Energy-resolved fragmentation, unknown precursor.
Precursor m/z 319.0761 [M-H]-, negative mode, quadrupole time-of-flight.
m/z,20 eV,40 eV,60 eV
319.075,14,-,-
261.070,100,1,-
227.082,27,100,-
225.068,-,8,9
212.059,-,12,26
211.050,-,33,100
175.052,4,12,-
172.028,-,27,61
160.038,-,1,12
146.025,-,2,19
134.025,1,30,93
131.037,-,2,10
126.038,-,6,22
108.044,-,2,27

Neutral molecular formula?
C15H16N2O4S
Annotated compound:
2-{3-[2-(propan-2-yl)-1,3-thiazole-4-amido]phenoxy}acetic acid
Annotated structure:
CC(C)c1nc(C(=O)Nc2cccc(OCC(=O)O)c2)cs1
